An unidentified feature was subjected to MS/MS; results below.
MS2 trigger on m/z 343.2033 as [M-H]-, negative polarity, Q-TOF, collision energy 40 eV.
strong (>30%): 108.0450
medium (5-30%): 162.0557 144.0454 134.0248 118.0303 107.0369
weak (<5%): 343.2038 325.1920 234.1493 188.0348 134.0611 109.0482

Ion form [M-H]-; neutral M computed as 343.2033 + 1.0073 = 344.2106.
The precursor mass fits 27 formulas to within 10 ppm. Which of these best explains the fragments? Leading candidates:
C13H28N8OS -0.3 ppm, 91%
C20H28N2O3 +1.7 ppm, 99%
C16H24N8O +9.5 ppm, 99%
Explained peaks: C20H28N2O3 ties C16H24N8O. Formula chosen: C20H28N2O3 (+1.7 ppm, RDBE 8).
Identify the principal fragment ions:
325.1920 C20H25N2O2-, loss of water (H2O)
162.0557 C9H8NO2-, loss of C11H19NO
144.0454 C9H6NO-, loss of C11H21NO2
134.0248 C7H4NO2-, loss of C13H23NO
118.0303 C7H4NO-, loss of C13H23NO2
108.0450 C6H6NO-, loss of C14H21NO2
107.0369 C6H5NO-, loss of C14H22NO2
Substructure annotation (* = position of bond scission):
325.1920 *c1ccccc1NC(=O)C(*)CC(=O)NC1CCCCC1C(C)(C)C
162.0557 *CC1Oc2ccccc2NC1=O
134.0248 *Oc1ccccc1NC(*)=O
118.0303 *C(=O)Nc1ccccc1*
Candidate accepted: CC(C)(C)C1CCCCC1NC(=O)CC1Oc2ccccc2NC1=O, C20H28N2O3.
